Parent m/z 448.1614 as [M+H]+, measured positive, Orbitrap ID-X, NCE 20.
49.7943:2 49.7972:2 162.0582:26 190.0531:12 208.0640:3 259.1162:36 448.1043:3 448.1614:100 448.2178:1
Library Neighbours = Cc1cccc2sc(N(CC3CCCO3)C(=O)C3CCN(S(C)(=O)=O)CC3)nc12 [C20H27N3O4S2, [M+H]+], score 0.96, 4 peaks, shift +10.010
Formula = C18H24F3N5O3S
Smiles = CS(=O)(=O)N1CCC(C(=O)N2CC3CN(c4nccc(C(F)(F)F)n4)CC3C2)CC1
